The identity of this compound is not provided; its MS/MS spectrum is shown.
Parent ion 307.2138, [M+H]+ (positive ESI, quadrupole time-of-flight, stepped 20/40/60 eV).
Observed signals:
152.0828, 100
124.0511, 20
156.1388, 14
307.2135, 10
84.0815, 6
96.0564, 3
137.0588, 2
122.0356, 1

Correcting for [M+H]+, the parent compound comes out at 307.2138 - 1.0073 = 306.2065 Da.
formula_candidates=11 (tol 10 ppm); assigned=C16H26N4O2; error=+3.1 ppm; rdbe=6
Fragment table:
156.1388 C9H18NO+, loss of C7H9N3O
152.0828 C7H10N3O+, loss of C9H17NO
124.0511 C5H6N3O+, loss of C11H21NO
84.0815 C5H10N+, loss of C11H17N3O2; tetrahydropyridinium (piperidine type)
Interpreted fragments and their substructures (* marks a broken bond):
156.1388 *N1CCC(OCC2CC2)CC1
152.0828 *C(=O)Nc1cc(CC)nn1C
124.0511 *C(=O)Nc1cc(*)nn1C
84.0815 *C1CCN(*)CC1
The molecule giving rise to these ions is C1CC(OCC2CC2)CCN1C(=O)Nc1cc(CC)nn1C (C16H26N4O2).
